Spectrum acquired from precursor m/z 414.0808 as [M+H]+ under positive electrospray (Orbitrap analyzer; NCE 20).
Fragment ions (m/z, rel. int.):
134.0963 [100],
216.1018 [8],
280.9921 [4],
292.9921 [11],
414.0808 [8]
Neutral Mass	413.0739
Formula	C20H20BrN3O2
Fragments	292.9921 C12H10BrN2O2+; 216.1018 C13H14NO2+; 134.0963 C9H12N+
Groups	amide, lactam, benzene ring, aryl bromide
Smiles	Cc1ccc(N2CC(C(=O)NN=Cc3ccc(Br)cc3)CC2=O)c(C)c1
